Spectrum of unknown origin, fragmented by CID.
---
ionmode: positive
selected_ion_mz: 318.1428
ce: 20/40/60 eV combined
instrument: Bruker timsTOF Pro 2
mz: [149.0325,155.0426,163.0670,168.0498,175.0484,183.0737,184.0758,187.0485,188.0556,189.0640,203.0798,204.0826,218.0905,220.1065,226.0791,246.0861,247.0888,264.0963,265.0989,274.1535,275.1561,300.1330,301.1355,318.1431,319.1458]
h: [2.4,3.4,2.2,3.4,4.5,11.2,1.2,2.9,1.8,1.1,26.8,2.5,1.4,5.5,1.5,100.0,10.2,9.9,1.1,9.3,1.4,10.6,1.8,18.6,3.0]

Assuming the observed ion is [M+H]+, M is 318.1428 - 1.0073 = 317.1355 Da.
Mass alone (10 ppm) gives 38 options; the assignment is C14H18F3N3O2, error +1.3 ppm, RDBE 6.
Fragment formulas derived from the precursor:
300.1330 C14H17F3N3O+, loss of water (H2O)
274.1535 C13H19F3N3+, loss of carbon dioxide (CO2)
264.0963 C10H13F3N3O2+, loss of C4H6
246.0861 C10H11F3N3O+, loss of C4H8O
203.0798 C9H10F3N2+, loss of C5H9NO2
Substructures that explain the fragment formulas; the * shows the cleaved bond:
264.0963 *OC(=O)N1CCC(c2ncc(C(F)(F)F)[nH]2)CC1
246.0861 *C(=O)N1CCC(c2ncc(C(F)(F)F)[nH]2)CC1
203.0798 *CCC(CC*)c1ncc(C(F)(F)F)[nH]1
Note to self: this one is O=C(OCC1CC1)N1CCC(c2ncc(C(F)(F)F)[nH]2)CC1, C14H18F3N3O2.
